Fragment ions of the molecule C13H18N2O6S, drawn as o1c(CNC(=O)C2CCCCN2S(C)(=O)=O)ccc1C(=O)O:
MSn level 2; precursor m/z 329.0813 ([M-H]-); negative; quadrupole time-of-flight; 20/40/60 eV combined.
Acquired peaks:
M/Z | Abundance | assignment
78.9854 | 100 | CH3O2S-
207.1139 | 47 | C11H15N2O2-
285.0904 | 17 | C12H17N2O4S-
96.0448 | 10 | C5H6NO-
285.0830 | 5 | 
329.0826 | 3 | C13H17N2O6S-
Ion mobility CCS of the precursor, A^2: 178.4
